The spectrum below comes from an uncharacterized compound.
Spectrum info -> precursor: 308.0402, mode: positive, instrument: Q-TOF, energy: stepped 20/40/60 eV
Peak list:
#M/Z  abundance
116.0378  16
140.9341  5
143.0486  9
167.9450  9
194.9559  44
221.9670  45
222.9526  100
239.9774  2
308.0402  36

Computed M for [M+H]+: 308.0402 - 1.0073 = 307.0329
Allowing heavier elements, C13H14BrN3O fits at +2.9 ppm (RDBE 8).
Here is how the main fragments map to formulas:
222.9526 C8H4BrN2O+, loss of C5H11N
221.9670 C8H5BrN3+, loss of C5H10O
194.9559 C7H4BrN2+, loss of C6H11NO
116.0378 C7H4N2+, loss of C6H11BrNO
So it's c12cc(Br)cc(C(=O)NCC3CCC3)c1nc[nH]2, which fits C13H14BrN3O.
